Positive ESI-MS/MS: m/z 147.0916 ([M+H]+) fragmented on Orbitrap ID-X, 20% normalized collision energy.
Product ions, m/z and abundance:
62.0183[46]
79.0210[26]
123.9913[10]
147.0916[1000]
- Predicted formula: C9H10N2
